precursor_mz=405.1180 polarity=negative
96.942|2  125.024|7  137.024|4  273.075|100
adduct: [M-H]-
formula: C20H22O9
fragments: 273.075 C15H13O5-, 137.024 C7H5O3-, 125.024 C6H5O3-
rdbe: 10
smiles: Oc1cc(OC2OC(CO)C(O)C2O)cc2c1CC(O)C(c1ccc(O)cc1)O2
instrument: Orbitrap ID-X
collision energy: 20% (normalized)
